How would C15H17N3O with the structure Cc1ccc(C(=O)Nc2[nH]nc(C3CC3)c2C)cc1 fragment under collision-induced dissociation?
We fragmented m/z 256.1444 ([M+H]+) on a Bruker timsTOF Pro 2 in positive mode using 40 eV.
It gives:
[
[77.039,6] [C6H5+]
[91.054,87] [C7H7+]
[105.070,3]
[118.065,3] [C8H8N+]
[119.050,100] [C8H7O+]
[136.051,3] [C6H6N3O+]
[146.073,5] [C8H8N3+]
[238.134,19] [C15H16N3+]
]
Ion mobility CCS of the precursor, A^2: 163.6
